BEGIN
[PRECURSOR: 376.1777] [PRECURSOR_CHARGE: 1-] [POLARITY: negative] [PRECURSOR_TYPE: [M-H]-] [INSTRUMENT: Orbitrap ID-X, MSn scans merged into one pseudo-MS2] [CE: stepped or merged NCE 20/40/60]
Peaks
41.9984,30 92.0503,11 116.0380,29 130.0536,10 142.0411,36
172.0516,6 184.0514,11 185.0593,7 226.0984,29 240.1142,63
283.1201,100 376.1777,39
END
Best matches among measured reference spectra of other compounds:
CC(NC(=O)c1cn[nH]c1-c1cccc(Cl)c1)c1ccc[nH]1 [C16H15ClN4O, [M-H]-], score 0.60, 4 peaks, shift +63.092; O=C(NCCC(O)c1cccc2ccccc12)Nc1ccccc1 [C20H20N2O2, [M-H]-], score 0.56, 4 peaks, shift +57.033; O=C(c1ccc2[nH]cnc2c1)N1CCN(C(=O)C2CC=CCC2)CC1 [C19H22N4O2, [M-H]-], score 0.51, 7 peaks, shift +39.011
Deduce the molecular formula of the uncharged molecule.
C21H23N5O2
Ion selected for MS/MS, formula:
C21H22N5O2-
For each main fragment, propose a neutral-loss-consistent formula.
240.1142 C14H14N3O-, 226.0984 C13H12N3O-, 142.0411 C8H4N3-, 116.0380 C7H4N2-, 41.9984 CNO-
Proposed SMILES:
O=C(c1ccc2nc[nH]c2c1)N1CCC(Cn2nc3c(cc2=O)CCC3)CC1
